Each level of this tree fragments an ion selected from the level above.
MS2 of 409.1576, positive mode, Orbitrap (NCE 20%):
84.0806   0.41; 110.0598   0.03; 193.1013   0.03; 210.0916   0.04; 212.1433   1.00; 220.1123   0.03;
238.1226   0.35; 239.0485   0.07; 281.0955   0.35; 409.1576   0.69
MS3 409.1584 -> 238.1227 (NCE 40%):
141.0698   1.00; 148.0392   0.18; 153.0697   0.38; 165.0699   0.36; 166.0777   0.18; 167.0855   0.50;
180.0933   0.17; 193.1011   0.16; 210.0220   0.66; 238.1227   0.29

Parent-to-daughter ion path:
C23H25N2O3S+ -(C7H9NO2S)-> C16H16NO+
Q: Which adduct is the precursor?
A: [M+H]+
Q: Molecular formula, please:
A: C23H24N2O3S
Q: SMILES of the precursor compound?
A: CS(=O)(=O)c1cccc(NC(=O)N2CCC(c3cccc4ccccc34)CC2)c1
